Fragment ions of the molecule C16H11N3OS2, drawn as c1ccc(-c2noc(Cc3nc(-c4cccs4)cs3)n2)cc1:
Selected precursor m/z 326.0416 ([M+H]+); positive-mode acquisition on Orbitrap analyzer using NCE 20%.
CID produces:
{"mzs": [119.0601,179.9934,207.9884,326.0406],
 "intensities": [8,100,33,11]}
